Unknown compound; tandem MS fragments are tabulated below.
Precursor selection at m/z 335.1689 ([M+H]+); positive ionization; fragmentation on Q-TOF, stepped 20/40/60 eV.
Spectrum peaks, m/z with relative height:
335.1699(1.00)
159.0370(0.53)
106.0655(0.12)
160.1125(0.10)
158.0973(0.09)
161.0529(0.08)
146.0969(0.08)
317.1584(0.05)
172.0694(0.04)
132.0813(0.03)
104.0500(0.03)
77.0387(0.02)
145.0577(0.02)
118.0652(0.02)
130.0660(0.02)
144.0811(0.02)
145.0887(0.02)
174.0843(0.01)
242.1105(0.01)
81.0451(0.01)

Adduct [M+H]+ -> M = 335.1689 - 1.0073 = 334.1616 Da
Taking C17H20F2N4O from the 36 candidates at 10 ppm (+3.3 ppm error, RDBE 9).
Consistent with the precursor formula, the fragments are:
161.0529 C6H7F2N2O+, loss of C11H14N2
160.1125 C11H14N+, loss of C6H7F2N3O
159.0370 C6H5F2N2O+, loss of C11H16N2
146.0969 C10H12N+, loss of C7H9F2N3O
106.0655 C7H8N+, loss of C10H13F2N3O
Hence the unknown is Cn1nc(C(=O)NCC2CCN(c3ccccc3)C2)cc1C(F)F, corresponding to C17H20F2N4O.
